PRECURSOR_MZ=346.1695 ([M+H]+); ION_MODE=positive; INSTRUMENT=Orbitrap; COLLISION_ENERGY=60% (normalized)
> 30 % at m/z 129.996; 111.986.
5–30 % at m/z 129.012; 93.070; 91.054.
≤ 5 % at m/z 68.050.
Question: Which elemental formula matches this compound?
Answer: C17H23N5OS
Question: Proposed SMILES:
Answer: CC(C)(C)c1cn(C2CC3CCC(C2)N3C(=O)c2cscn2)nn1
